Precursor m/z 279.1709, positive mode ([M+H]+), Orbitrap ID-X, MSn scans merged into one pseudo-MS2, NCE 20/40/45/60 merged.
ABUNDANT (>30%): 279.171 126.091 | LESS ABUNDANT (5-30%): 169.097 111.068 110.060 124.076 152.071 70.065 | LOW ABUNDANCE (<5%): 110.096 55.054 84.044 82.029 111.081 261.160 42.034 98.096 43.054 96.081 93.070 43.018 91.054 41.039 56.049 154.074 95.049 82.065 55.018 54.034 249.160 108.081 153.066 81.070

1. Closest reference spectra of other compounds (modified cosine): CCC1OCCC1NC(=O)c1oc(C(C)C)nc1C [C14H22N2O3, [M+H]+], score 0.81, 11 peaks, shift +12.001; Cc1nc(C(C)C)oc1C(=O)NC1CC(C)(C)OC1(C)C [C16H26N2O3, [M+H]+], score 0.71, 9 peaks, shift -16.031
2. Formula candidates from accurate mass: C15H22N2O3 (+2.1 ppm), C13H24F2N2S (+2.9 ppm), C13H27O4P (-3.9 ppm); 6 CHNOPSFCl formulas within 5 ppm
3. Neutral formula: C15H22N2O3
4. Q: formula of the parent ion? C15H23N2O3+
5. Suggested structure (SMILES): Cc1nc(C(C)C)oc1C(=O)NC1CCOC1C1CC1
